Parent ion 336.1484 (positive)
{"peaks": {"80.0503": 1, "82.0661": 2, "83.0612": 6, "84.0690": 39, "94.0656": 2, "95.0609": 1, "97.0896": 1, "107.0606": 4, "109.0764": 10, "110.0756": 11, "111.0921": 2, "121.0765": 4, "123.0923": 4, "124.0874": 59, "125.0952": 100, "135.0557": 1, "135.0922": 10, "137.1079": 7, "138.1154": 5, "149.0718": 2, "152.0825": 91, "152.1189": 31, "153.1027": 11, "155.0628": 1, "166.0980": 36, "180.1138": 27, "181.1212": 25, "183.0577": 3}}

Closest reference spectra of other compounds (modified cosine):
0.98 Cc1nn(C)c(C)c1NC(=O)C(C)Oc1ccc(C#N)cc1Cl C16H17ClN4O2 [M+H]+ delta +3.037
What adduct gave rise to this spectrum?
[M+H]+
Top-ranked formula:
C17H22ClN3O2
Composition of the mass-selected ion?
C17H23ClN3O2+
Peak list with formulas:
180.1138 C9H14N3O+; 166.0980 C8H12N3O+; 152.1189 C8H14N3+; 152.0825 C7H10N3O+; 124.0874 C6H10N3+
If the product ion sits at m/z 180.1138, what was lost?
C8H9ClO
Top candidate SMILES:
Cc1cc(OC(C)C(=O)Nc2c(C)nn(C)c2C)cc(C)c1Cl
Instrument:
Bruker timsTOF Pro 2
Which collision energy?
40 eV
CCS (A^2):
184.6
